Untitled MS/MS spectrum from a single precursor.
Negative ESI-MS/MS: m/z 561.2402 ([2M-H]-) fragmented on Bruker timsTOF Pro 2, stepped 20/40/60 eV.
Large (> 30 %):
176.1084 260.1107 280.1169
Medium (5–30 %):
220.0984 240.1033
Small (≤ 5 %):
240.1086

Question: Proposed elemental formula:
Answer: C12H18F3NO3
Question: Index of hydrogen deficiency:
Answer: 3
Question: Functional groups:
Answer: carboxylic acid, amide, piperidine, trifluoromethyl
Question: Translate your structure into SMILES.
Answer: CC(C(=O)N1CCCC(CCC(=O)O)C1)C(F)(F)F
